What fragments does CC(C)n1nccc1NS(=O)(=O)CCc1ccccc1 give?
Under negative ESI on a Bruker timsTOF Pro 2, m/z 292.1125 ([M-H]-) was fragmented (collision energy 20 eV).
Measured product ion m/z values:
82.042 [12%] 124.087 [100%] 188.050 [17%] 292.113 [48%]
Collision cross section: 171.5
